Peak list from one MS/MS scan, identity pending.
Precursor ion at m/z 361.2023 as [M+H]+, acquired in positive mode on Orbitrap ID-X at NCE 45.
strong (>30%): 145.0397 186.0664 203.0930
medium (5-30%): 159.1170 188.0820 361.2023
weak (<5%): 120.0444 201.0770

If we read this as [M+H]+, the neutral should be 361.2023 - 1.0073 = 360.1950 Da.
Tolerance 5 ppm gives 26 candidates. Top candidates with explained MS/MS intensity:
C22H24N4O 0.0 ppm, 100%
C14H26ClFN8 -0.8 ppm, 97%
C19H25FN4O2 -3.1 ppm, 100%
Candidate C22H24N4O preferred (0.0 ppm, RDBE 13); candidates such as C19H25FN4O2 achieve the same coverage only with more heteroatom kinds.
Going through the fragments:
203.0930 C10H11N4O+, loss of C12H14
201.0770 C10H9N4O+, loss of C12H16
188.0820 C10H10N3O+, loss of C12H15N
186.0664 C10H8N3O+, loss of C12H17N
159.1170 C12H15+, loss of C10H10N4O
Each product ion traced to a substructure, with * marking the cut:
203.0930 *NC(=O)c1cnn(-c2ccncc2)c1C
201.0770 *NC(=O)c1cnn(-c2ccncc2)c1C
188.0820 *C(=O)c1cnn(-c2ccncc2)c1C
186.0664 *C(=O)c1cnn(-c2ccncc2)c1C
The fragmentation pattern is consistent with Cc1c(C(=O)NC(C)c2ccc3c(c2)CCCC3)cnn1-c1ccncc1, formula C22H24N4O.
